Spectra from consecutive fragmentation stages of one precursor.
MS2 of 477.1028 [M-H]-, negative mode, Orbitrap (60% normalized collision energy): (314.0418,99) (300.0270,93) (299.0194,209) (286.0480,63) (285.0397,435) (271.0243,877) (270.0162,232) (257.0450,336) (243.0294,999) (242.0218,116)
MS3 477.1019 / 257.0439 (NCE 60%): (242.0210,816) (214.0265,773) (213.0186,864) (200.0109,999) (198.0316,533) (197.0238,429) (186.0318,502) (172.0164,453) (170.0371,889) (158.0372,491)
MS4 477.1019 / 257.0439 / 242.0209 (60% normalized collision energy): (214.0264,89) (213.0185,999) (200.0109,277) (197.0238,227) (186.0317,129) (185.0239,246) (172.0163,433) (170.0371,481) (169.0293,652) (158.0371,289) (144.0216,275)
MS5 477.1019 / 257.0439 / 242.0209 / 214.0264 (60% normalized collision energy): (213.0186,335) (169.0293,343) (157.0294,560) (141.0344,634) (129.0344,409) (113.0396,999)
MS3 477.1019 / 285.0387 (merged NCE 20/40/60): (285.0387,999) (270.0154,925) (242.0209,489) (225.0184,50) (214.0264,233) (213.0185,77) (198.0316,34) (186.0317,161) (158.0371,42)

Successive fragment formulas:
C22H21O12-, minus C8H12O7 gives C14H9O5-, minus CH3 gives C13H6O5-, minus CO gives C12H6O4-
C22H21O12-, minus C7H12O6 gives C15H9O6-
Deduce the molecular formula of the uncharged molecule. C22H22O12. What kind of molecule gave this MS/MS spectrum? Flavonoid glycosides. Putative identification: isorhamnetin-3-O-glucoside. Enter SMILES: COc1cc(-c2oc3cc(O)cc(O)c3c(=O)c2OC2OC(CO)C(O)C(O)C2O)ccc1O. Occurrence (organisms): Ginkgo biloba, Brassica rapa and others.
